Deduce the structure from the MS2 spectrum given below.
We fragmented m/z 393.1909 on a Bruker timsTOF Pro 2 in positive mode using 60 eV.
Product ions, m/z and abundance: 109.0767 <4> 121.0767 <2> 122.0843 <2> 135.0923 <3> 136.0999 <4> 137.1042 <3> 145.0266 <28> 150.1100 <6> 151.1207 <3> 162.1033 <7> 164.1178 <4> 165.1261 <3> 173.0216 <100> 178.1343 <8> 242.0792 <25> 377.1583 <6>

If [M+H]+ is correct, the neutral compound is 393.1909 - 1.0073 = 392.1836 Da.
10 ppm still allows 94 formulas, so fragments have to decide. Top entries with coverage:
C17H24F4N4O2 +0.2 ppm, 100%
C16H25N8O2P -0.5 ppm, 100%
C22H24N4O3 -3.1 ppm, 100%
C20H23F3N4O +3.1 ppm, 97%
C20H23F3N4O or C22H24N4O3? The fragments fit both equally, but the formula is C20H23F3N4O (+3.1 ppm, RDBE 10).
Observed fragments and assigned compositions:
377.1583 C19H20F3N4O+, loss of CH4
242.0792 C12H11F3NO+, loss of C8H13N3
178.1343 C10H16N3+, loss of C10H8F3NO
173.0216 C8H4F3O+, loss of C12H20N4
145.0266 C7H4F3+, loss of C13H20N4O
Structural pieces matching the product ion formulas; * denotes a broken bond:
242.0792 *CCN(CC*)C(=O)c1ccccc1C(F)(F)F
173.0216 *C(=O)c1ccccc1C(F)(F)F
145.0266 *c1ccccc1C(F)(F)F
Correct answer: Cc1cc(N2CCN(C(=O)c3ccccc3C(F)(F)F)CC2)nc(C(C)C)n1 with formula C20H23F3N4O
